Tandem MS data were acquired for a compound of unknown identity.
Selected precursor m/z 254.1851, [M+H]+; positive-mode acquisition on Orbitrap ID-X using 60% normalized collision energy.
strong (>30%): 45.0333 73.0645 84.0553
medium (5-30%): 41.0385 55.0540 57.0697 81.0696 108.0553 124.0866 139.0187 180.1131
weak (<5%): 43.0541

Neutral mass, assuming [M+H]+: 254.1851 - 1.0073 = 253.1778 Da.
Formula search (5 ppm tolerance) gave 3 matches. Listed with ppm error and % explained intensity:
C8H24ClN7 -1.4 ppm, 10%
C13H23N3O2 -4.8 ppm, 97%
C11H22F3N3 +4.9 ppm, 16%
Note: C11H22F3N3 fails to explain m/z 45.0333, but C13H23N3O2 accounts for it as C2H5O+.
Fragment-based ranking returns C13H23N3O2; error = -4.8 ppm, RDBE = 4.
Here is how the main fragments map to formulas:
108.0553 C5H6N3+, loss of C8H18O2
84.0553 C3H6N3+, loss of C10H18O2
73.0645 C4H9O+, loss of C9H15N3O
57.0697 C4H9+, loss of C9H15N3O2; butyl cation
45.0333 C2H5O+, loss of C11H19N3O
Substructure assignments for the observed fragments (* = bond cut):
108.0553 *Nc1ccn(C(*)C)n1
84.0553 *Nc1ccn(*)n1
73.0645 *C(C)COC
57.0697 *C(C)(C)C
Correct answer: COCC(C)n1ccc(NC(=O)CC(C)(C)C)n1 with formula C13H23N3O2
